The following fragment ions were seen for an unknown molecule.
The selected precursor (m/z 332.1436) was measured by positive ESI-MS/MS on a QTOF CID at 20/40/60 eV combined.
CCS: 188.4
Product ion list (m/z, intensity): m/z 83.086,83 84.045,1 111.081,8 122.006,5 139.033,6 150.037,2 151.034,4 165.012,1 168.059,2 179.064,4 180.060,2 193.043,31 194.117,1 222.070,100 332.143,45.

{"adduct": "[M+H]+", "neutral_mass": "331.1354", "precursor_ion": "C17H22N3O2S+", "fragments": "222.070 C10H12N3OS+; 193.043 C9H9N2OS+; 139.033 C6H7N2S+; 111.081 C7H11O+; 83.086 C6H11+", "formula": "C17H21N3O2S", "rdbe": "9", "smiles": "Cc1cscc1-c1noc(C2CN(C(=O)C3CCCCC3)C2)n1"}
